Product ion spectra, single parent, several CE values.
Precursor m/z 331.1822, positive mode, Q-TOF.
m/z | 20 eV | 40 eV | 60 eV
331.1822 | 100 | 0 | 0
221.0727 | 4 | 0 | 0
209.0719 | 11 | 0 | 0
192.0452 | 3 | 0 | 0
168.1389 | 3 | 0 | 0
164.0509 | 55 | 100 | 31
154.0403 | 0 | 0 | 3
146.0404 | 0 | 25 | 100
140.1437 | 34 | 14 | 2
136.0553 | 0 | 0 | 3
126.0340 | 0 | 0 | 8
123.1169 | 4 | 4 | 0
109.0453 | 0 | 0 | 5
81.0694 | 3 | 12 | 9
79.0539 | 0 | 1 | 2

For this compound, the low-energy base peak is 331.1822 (C19H24FN2O2+) and the high-energy base peak is 146.0404 (C9H5FN+).
1. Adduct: [M+H]+
2. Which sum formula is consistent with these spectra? C19H23FN2O2
3. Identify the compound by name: 4-(decahydroquinoline-1-carbonyl)-7-fluoro-1,2,3,4-tetrahydroquinolin-2-one
4. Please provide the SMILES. O=C1CC(C(=O)N2CCCC3CCCCC32)c2ccc(F)cc2N1
